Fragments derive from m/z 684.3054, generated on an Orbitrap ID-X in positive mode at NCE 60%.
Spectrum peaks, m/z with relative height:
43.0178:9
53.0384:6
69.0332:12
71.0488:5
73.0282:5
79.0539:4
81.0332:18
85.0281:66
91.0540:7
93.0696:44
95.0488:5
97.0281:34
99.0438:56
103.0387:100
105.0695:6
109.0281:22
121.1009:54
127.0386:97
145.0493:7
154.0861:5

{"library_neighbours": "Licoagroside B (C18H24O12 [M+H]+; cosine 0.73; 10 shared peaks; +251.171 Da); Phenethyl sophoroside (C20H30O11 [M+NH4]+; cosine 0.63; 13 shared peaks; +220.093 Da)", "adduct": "[M+NH4]+", "formula": "C29H46O17", "precursor_ion": "C29H50NO17+", "class": "Lipids and lipid-like molecules / Saccharolipids", "smiles": "C1(COC(=O)CC(C)(O)CC(=O)O)OC(OC(C)(C=C)CCC=C(C)C(=O)OC)C(O)C(O)C1OC1OC(CO)C(O)C(O)C1O"}
